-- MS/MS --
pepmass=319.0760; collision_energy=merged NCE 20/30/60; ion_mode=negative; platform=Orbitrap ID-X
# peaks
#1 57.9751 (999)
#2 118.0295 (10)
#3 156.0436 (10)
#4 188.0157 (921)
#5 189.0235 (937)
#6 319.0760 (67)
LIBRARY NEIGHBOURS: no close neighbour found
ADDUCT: [M-H]-
CANDIDATE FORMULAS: C11H19ClF2O6 (-1.7 ppm), C8H22ClN4O3PS (-1.9 ppm), C12H20ClF3O2S (+2.5 ppm), C16H12N6S (-3.6 ppm), C12H23ClF2OS2 (-4.4 ppm); 43 CHNOPSFCl formulas within 5 ppm
FORMULA: C16H12N6S
PRECURSOR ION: C16H11N6S-
FRAGMENTS: 189.0235 C8H5N4S-, 188.0157 C8H4N4S-
NAME: 3-[(1H-benzimidazol-2-ylmethyl)sulfanyl]-9H-[1,2,4]triazolo[4,3-a]benzimidazole
SMILES: c1ccc2[nH]c(CSc3n[nH]c4nc5ccccc5n34)nc2c1
